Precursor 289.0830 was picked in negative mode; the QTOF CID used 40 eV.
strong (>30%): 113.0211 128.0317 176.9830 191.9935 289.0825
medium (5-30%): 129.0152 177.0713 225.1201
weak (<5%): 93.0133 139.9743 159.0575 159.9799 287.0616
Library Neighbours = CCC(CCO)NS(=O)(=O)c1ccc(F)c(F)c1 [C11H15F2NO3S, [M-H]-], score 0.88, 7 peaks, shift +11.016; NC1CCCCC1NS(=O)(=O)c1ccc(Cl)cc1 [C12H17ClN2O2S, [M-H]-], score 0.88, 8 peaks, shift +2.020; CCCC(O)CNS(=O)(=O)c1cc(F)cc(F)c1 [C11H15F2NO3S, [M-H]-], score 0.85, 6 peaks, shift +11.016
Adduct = [M-H]-
Neutral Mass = 290.0901
Candidate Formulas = C12H16F2N2O2S (+0.8 ppm), C15H18N2S2 (-3.0 ppm), C8H19ClN2O7 (+7.6 ppm); 43 CHNOPSFCl formulas within 10 ppm
Formula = C12H16F2N2O2S
Fragments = 191.9935 C6H4F2NO2S-; 176.9830 C6H3F2O2S-; 113.0211 C6H3F2-
Smiles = N1CCCC(NS(=O)(=O)c2ccc(F)c(F)c2)C1C
